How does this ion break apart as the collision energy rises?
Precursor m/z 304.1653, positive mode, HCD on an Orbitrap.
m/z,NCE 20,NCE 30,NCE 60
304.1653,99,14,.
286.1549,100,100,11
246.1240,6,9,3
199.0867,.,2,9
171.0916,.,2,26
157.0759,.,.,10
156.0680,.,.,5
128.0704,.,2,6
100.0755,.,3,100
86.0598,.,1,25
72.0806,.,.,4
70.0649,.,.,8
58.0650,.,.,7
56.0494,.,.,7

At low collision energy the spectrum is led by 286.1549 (C16H20N3O2+); at high energy, 100.0755 (C5H10NO+) takes over.
ADDUCT: [M+H]+
FORMULA: C16H21N3O3
SMILES: CCC(O)c1nc2ccccc2n1CC(=O)N1CCOCC1
